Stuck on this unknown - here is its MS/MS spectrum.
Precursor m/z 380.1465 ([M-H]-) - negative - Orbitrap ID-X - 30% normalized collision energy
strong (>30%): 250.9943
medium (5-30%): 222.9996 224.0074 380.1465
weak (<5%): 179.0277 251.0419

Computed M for [M-H]-: 380.1465 + 1.0073 = 381.1538
How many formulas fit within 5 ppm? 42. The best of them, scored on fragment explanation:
C13H28ClN7S2 +0.4 ppm, 99%
C17H23N3O7 +0.5 ppm, 99%
C18H27N3O2S2 -1.8 ppm, 99%
The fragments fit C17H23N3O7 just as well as C18H27N3O2S2, but the true formula is C18H27N3O2S2 (-1.8 ppm, RDBE 7).
Subformula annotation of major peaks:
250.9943 C10H7N2O2S2-, loss of C8H19N
224.0074 C9H8N2OS2-, loss of C9H18NO
222.9996 C9H7N2OS2-, loss of C9H19NO
Substructure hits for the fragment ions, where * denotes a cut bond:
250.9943 *C(=O)CSc1nc2sc(C)c(C)c2c(=O)[nH]1
224.0074 *CSc1nc2sc(C)c(C)c2c(=O)[nH]1
222.9996 *CSc1nc2sc(C)c(C)c2c(=O)[nH]1
Everything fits CCCCN(CCCC)C(=O)CSc1nc2sc(C)c(C)c2c(=O)[nH]1, a C18H27N3O2S2 molecule.
